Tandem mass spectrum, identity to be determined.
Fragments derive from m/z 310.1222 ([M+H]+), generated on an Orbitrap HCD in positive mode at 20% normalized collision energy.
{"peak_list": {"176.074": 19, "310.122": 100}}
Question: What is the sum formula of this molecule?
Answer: C14H19N3O3S
Question: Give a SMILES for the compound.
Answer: O=S(C)(=O)N1CCC(CNc2nc3ccccc3o2)CC1
